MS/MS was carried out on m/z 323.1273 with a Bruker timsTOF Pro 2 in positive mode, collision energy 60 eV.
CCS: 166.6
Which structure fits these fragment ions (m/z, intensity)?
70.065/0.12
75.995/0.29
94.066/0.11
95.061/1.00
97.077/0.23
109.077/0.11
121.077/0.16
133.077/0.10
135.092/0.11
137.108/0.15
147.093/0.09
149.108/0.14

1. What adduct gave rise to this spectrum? [M+H]+
2. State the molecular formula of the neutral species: C15H19ClN4O2
3. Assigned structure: Cc1cc(C2CCCN(C(=O)Cc3c(C)noc3Cl)C2)[nH]n1
